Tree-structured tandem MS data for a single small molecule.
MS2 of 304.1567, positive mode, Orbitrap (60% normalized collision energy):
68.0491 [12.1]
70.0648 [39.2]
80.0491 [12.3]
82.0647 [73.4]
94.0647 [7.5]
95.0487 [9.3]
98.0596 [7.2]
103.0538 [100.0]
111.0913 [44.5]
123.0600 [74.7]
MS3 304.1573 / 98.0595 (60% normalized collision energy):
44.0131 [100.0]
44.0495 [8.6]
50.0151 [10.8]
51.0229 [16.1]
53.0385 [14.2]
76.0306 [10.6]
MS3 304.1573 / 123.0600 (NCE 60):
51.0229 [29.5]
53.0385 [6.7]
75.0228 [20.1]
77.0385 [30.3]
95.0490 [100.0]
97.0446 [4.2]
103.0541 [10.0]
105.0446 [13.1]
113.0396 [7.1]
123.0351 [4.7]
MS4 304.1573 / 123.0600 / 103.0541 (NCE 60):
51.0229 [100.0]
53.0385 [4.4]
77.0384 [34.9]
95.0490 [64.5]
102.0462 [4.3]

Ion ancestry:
C15H19FN5O+, minus C10H11FN4 gives C5H8NO+
C15H19FN5O+, minus C7H11N5O gives C8H8F+, minus FH gives C8H7+
adduct	[M+H]+
formula	C15H18FN5O
smiles	CC(NC(=O)C1CCNc2c1nnn2C)c1ccc(F)cc1
